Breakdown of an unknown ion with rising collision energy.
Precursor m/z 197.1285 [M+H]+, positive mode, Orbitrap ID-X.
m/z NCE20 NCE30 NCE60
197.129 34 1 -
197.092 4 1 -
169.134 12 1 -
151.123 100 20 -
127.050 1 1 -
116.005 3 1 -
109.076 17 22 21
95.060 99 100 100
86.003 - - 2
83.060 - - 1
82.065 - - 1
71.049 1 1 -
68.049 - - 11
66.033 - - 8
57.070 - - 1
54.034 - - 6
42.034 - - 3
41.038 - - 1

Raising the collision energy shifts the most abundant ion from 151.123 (C9H15N2+) to 95.060 (C5H7N2+).
Q: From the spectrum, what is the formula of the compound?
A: C10H16N2O2
Q: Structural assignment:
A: CC(C)(C)Cc1cn[nH]c1CC(=O)O
